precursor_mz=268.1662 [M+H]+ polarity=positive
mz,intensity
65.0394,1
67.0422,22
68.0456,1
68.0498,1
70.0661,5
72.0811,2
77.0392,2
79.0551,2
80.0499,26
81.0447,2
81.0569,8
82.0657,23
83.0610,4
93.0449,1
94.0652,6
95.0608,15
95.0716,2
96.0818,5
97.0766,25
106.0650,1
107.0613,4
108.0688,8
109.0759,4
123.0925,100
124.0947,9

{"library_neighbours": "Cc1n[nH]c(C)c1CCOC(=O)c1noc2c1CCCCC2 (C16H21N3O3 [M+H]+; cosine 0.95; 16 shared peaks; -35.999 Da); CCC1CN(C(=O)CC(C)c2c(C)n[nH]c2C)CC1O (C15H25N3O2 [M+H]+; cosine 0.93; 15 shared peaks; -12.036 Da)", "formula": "C13H21N3O3", "smiles": "Cc1cc(C)n(C(C)C(=O)N(CCC)CC(=O)O)n1", "instrument": "Bruker timsTOF Pro 2", "collision_energy": "60 eV", "ccs": "159.8"}
